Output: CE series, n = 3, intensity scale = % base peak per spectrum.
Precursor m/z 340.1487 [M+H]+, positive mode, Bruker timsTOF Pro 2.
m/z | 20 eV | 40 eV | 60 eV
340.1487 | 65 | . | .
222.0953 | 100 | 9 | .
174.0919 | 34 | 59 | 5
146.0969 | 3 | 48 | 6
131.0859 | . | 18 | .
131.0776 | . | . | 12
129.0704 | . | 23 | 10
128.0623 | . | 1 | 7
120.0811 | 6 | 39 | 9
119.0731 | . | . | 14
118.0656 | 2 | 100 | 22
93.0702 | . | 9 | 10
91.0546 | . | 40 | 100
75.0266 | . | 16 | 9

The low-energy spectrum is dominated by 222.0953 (C12H16NOS+), the high-energy spectrum by 91.0546 (C7H7+).
Formula: C19H21N3OS
Smiles: CSC(C)C(=O)NCc1ccc(Cn2cnc3ccccc32)cc1
